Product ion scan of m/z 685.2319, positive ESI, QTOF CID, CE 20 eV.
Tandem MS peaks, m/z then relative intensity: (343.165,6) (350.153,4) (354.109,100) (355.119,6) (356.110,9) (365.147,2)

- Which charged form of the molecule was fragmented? [2M+Na]+
- Formula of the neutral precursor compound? C13H21N3O5S
